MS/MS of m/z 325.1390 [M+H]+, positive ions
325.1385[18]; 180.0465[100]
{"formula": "C16H21FN2O2S", "groups": "amide, thioether, benzene ring, aryl fluoride", "smiles": "CC(=O)Nc1cc(C(=O)N2CCSC(C(C)C)C2)ccc1F", "name": "N-{2-fluoro-5-[2-(propan-2-yl)thiomorpholine-4-carbonyl]phenyl}acetamide", "instrument": "Bruker timsTOF Pro 2", "collision_energy": "20 eV", "ccs": "175.4"}
